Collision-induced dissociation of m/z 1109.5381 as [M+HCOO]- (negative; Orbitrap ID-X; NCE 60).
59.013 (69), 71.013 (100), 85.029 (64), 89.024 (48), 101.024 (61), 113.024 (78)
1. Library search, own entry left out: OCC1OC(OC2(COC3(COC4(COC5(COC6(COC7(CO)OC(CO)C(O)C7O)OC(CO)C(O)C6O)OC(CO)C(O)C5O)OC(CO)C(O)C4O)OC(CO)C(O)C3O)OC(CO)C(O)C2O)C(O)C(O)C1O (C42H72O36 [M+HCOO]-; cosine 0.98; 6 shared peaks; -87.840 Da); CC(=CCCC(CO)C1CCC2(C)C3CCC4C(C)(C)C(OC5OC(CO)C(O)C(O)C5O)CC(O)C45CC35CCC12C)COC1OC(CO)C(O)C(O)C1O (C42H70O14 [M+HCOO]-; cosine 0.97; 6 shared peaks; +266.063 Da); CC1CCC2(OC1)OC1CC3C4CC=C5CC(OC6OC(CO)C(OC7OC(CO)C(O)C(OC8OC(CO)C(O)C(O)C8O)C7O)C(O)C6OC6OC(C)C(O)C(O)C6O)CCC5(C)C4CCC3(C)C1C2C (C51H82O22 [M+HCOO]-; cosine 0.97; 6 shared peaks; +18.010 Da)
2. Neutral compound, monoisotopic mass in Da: 1064.5403
3. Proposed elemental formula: C51H84O23
4. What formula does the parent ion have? C52H85O25-
5. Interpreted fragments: 113.024 C5H5O3-, 71.013 C3H3O2-, 59.013 C2H3O2-
6. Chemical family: Lipids and lipid-like molecules / Steroids and steroid derivatives
7. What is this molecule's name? Protogracillin
8. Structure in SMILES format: CC(CCC1(O)OC2CC3C4CC=C5CC(OC6OC(CO)C(O)C(OC7OC(CO)C(O)C(O)C7O)C6OC6OC(C)C(O)C(O)C6O)CCC5(C)C4CCC3(C)C2C1C)COC1OC(CO)C(O)C(O)C1O
